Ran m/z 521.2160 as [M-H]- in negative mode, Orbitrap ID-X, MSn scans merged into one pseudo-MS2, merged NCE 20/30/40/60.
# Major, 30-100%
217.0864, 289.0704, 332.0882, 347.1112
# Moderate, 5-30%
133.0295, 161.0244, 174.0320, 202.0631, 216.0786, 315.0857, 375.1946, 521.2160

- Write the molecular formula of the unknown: C30H34O8
- What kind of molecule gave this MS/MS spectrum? Phenols / Benzenediols
- Structural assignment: COC(=O)C1(Cc2ccc(O)c(CC=C(C)C)c2)OC(=O)C(OC)=C1c1cc(O)c(O)c(CC=C(C)C)c1
